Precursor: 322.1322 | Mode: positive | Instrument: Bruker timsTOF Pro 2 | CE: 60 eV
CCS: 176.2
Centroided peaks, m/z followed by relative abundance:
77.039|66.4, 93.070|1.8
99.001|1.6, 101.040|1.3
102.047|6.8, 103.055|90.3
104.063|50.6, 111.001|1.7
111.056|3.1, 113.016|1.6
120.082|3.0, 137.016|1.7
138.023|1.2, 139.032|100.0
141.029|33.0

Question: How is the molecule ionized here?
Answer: [M+H]+
Question: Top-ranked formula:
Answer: C16H20ClN3O2
Question: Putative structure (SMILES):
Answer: Cc1cc(Cl)cc(CNC2COCC2Oc2cnn(C)c2)c1
